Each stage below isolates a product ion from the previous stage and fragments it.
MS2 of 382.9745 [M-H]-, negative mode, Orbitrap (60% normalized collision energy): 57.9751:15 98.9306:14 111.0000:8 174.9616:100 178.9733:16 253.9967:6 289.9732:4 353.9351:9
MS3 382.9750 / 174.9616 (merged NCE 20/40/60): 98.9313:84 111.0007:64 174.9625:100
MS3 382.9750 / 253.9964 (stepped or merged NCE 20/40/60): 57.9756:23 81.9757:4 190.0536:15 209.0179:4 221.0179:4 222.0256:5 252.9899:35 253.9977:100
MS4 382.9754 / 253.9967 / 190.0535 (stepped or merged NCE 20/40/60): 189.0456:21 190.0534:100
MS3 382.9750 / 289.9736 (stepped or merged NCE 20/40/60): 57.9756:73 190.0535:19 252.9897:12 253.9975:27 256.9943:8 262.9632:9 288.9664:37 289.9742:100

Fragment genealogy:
C15H12ClN2O2S3-, minus C9H8N2S2 gives C6H4ClO2S-
Provide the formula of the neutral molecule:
C15H13ClN2O2S3
What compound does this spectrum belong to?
2-CHLORO-N-[2-(ETHYLSULFANYL)-1,3-BENZOTHIAZOL-6-YL]BENZENE-1-SULFONAMIDE
Molecular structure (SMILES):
CCSc1nc2ccc(NS(=O)(=O)c3ccccc3Cl)cc2s1
